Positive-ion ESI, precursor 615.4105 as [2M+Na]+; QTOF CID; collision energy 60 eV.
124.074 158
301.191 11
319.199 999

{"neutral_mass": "296.2100", "formula": "C16H28N2O3", "fragments": "319.199 C16H28N2NaO3+, 124.074 C5H11NNaO+", "groups": "alcohol, urea", "smiles": "N(C(=O)N(CCO)C1CC1)C1CC(OCC)C12CCCC2"}
